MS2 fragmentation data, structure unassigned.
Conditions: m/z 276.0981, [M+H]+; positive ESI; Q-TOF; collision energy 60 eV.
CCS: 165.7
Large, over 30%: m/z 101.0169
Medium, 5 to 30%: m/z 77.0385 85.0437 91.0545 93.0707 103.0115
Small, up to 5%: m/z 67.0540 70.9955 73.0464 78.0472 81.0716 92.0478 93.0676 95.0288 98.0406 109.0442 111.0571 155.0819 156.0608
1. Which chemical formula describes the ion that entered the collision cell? C11H16F2N3OS+
2. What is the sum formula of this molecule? C11H15F2N3OS
3. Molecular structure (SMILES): Cc1nnsc1C(=O)NCC1CCC(F)(F)CC1
4. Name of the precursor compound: N-[(4,4-difluorocyclohexyl)methyl]-4-methyl-1,2,3-thiadiazole-5-carboxamide
